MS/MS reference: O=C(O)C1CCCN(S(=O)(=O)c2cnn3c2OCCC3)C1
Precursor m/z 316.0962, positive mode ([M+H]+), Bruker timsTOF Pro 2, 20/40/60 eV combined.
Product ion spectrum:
strong (>30%): 187.018 [C6H7N2O3S+] 298.086 [C12H16N3O4S+] 316.097 [C12H18N3O5S+] 270.091 [C11H16N3O3S+] 158.986 [C4H3N2O3S+]
medium (5-30%): 139.051 218.129 125.071 [C6H9N2O+] 84.081 [C5H10N+] 112.076 [C6H10NO+] 123.056 [C6H7N2O+] 189.016 124.063 [C6H8N2O+]
CCS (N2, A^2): 164.9
